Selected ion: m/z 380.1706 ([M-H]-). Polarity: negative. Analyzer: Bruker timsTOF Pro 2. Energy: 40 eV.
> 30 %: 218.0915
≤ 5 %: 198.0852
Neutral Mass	381.1776
Candidate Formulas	C18H22F3N5O (+0.6 ppm), C12H27N7O5S (-4.1 ppm), C17H27ClF3N3O (-4.2 ppm), C19H31Cl2F2N (-6.0 ppm), C9H26ClF2N9O3 (-9.6 ppm); 59 CHNOPSFCl formulas within 10 ppm
Formula	C18H22F3N5O
Fragments	218.0915 C9H11F3N3-
Smiles	Cc1cc(CNC(=O)N2CCCC(c3ncc(C(F)(F)F)[nH]3)C2)cc(C)n1
